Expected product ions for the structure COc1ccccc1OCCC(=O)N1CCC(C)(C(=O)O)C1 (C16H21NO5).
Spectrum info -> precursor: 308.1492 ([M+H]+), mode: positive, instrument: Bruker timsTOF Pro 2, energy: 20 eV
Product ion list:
m/z: 308.150 262.144 184.097 179.071 130.087 128.071 112.077 84.082
Abundance: 0.98 0.03 1.00 0.04 0.37 0.06 0.04 0.04
annotation: [C16H22NO5+] [C15H20NO3+] [C9H14NO3+] [C10H11O3+] [C6H12NO2+] [C6H10NO2+] [C6H10NO+] [C5H10N+]
